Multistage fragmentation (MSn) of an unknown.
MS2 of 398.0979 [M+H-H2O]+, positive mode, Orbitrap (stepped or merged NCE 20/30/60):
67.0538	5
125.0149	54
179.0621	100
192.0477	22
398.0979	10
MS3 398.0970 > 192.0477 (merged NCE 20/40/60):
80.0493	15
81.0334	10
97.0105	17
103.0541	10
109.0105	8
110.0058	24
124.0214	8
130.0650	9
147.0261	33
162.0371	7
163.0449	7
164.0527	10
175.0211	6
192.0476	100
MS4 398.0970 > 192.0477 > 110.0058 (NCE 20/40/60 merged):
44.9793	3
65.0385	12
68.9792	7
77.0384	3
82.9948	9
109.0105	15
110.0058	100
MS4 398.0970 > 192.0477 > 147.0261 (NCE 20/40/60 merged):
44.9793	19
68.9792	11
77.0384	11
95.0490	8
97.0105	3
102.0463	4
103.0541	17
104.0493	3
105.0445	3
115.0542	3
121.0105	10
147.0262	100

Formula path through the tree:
C22H21ClNO2S+ -(C12H11ClO)-> C10H10NOS+ -(C5H6O)-> C5H4NS+
C22H21ClNO2S+ -(C12H11ClO)-> C10H10NOS+ -(CH3NO)-> C9H7S+
Which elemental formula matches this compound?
C22H22ClNO3S
Give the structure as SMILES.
O=C(NCC(O)(c1ccsc1)c1ccco1)C1(c2ccc(Cl)cc2)CCCC1
